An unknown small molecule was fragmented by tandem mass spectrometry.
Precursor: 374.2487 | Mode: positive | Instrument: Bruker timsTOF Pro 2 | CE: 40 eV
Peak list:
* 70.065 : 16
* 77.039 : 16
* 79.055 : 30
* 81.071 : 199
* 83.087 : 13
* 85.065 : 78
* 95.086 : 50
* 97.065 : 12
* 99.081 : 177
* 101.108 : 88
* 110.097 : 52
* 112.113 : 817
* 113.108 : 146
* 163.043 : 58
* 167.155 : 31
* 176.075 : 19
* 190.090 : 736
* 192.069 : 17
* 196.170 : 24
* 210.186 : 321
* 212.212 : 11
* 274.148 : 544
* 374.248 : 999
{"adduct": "[M+H]+", "formula": "C18H35N3O3S", "smiles": "CN1CCN(CC2(C)CCN(S(=O)(=O)CC3CCCCO3)CC2)CC1"}
